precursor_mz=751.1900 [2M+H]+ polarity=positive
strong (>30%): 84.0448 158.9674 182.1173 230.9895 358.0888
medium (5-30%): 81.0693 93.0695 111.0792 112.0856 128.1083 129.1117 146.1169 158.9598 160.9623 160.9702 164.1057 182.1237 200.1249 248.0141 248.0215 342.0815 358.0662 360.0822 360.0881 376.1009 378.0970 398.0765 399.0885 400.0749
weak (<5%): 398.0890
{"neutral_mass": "375.0907", "formula": "C16H22ClNO5S", "fragments": "248.0141 C9H11ClNO3S+, 182.1173 C10H16NO2+, 84.0448 C4H6NO+", "name": "3-(3-chlorobenzenesulfonyl)-N-{[4-(hydroxymethyl)oxan-4-yl]methyl}propanamide", "smiles": "O=C(CCS(=O)(=O)c1cccc(Cl)c1)NCC1(CO)CCOCC1", "instrument": "Bruker timsTOF Pro 2", "collision_energy": "60 eV", "ccs": "263.0"}
